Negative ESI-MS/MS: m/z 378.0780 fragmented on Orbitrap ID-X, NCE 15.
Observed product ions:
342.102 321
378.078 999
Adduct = [M+Cl]-
Neutral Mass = 343.1088
Formula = C18H18ClN3O2
Precursor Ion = C18H18Cl2N3O2-
Fragments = 342.102 C18H17ClN3O2-
Smiles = CN1C(=O)CCc2cc(NC(=O)NCc3ccc(Cl)cc3)ccc21
